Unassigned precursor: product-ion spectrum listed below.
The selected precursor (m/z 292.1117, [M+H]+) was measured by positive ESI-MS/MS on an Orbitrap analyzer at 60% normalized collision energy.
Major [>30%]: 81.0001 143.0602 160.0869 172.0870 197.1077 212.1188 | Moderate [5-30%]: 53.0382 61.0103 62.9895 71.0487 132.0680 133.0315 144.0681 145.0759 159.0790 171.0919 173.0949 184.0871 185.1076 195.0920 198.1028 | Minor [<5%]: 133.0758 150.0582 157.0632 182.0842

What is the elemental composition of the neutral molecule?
C14H17N3O2S
Propose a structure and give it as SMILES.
Cc1ccc2ncnc(NCC3(S(C)(=O)=O)CC3)c2c1
